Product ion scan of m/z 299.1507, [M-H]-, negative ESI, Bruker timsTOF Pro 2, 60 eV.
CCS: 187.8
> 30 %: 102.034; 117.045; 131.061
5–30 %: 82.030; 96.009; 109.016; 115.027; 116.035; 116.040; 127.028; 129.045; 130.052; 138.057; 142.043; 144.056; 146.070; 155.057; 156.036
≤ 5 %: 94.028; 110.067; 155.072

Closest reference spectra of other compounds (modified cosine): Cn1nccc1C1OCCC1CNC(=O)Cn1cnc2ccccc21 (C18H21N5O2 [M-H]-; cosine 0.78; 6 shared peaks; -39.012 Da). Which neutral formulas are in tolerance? C16H20N4O2 (-2.2 ppm), C9H17FN10O (+3.0 ppm), C13H21FN4O3 (-6.0 ppm), C14H25N2O3P (-7.7 ppm), C10H22F2N4O4 (-9.8 ppm); 26 CHNOPSFCl formulas within 10 ppm. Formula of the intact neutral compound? C16H20N4O2. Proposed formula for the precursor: C16H19N4O2-. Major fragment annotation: 131.061 C8H7N2-, 117.045 C7H5N2-, 102.034 C7H4N-. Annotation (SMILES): CCN1CC(C(=O)NCc2nc3ccccc3n2C)CC1=O. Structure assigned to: 1-ethyl-N-[(1-methyl-1H-1,3-benzodiazol-2-yl)methyl]-5-oxopyrrolidine-3-carboxamide.
